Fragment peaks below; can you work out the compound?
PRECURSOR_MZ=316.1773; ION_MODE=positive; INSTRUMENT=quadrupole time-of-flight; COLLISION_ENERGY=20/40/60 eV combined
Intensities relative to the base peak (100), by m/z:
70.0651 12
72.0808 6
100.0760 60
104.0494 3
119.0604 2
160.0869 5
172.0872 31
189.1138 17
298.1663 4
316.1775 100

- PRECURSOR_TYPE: [M+H]+
- Neutral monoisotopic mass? 315.1695
- Parent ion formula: C16H22N5O2+
- Formula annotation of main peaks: 189.1138 C10H13N4+; 172.0872 C10H10N3+; 100.0760 C5H10NO+; 72.0808 C4H10N+; 70.0651 C4H8N+
- Deduce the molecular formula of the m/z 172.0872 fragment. C10H10N3+
- Interpret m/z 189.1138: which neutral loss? C6H9NO2
- Diagnostic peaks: 100.0760 = methylene-morpholinium
- Elemental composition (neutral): C16H21N5O2
- RDBE: 9
- Moieties: amide; tertiary amine; benzene ring; morpholine
- Structure, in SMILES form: C(CNC(=O)C1CN(C)CCO1)c1nc(-c2ccccc2)n[nH]1
